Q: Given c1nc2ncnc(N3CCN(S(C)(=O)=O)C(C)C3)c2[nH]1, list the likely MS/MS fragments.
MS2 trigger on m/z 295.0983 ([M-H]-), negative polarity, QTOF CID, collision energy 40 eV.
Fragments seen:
ABUNDANT: m/z 93.9970 [CH4NO2S-] 160.0628 [C7H6N5-] 174.0787 [C8H8N5-] 217.1213 [C10H13N6-]
LESS ABUNDANT: m/z 78.9742 [HNO2S-] 133.0398 146.0476 [C6H4N5-] 158.0477 [C7H4N5-] 173.0708 200.0942 [C10H10N5-] 201.0896 [C9H9N6-]
LOW ABUNDANCE: m/z 92.0256 118.0276
Ion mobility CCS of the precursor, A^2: 164.4
